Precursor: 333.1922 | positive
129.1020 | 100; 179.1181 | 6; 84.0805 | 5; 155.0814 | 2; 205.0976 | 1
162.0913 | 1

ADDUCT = [M+H]+
CANDIDATE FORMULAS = C17H24N4O3 (+0.2 ppm), C12H24F4N4O2 (+4.2 ppm), C15H29N2O4P (-4.7 ppm), C10H21FN10O2 (+4.9 ppm); 15 CHNOPSFCl formulas within 5 ppm
FORMULA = C17H24N4O3
SMILES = c1cc(C(=O)N(C)C)ccc1CNC(=O)NC1CCCCNC1=O
INSTRUMENT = Orbitrap ID-X
COLLISION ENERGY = NCE 20%
